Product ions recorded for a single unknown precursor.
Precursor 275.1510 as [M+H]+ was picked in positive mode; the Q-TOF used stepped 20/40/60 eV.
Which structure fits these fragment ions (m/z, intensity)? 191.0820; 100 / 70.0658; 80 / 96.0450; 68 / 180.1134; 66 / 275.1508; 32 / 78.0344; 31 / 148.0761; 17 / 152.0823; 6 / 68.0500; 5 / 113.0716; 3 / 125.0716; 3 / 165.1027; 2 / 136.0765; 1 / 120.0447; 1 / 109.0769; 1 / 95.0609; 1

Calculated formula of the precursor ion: C14H19N4O2+. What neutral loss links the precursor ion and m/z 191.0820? C4H8N2. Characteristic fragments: 70.0658 = pyrrolinium (proline/pyrrolidine immonium). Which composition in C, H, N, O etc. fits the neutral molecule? C14H18N4O2. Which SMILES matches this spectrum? CC(C#N)CNC(=O)N1CCC(Oc2ccccn2)C1.
